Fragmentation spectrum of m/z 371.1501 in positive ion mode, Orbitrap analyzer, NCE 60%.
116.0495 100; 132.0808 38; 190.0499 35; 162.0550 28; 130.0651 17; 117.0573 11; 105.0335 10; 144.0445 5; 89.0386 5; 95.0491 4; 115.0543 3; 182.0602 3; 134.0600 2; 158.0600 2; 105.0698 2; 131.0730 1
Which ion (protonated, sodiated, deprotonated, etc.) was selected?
[M+H]+
Possible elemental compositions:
C22H18N4O2 (-0.4 ppm), C14H20ClFN8O (-1.2 ppm), C16H24Cl2N6 (-3.0 ppm); 46 CHNOPSFCl formulas within 5 ppm
Anyone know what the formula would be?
C22H18N4O2
Main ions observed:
144.0445 C9H6NO+, 132.0808 C9H10N+, 130.0651 C9H8N+, 117.0573 C8H7N+, 116.0495 C8H6N+, 115.0543 C9H7+, 89.0386 C7H5+
Groups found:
amide; benzene ring; pyrazole
Annotation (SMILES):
c1ccc2c(c1)N(C(=O)c1coc(-c3ccccc3)n1)CC(n1cccn1)C2
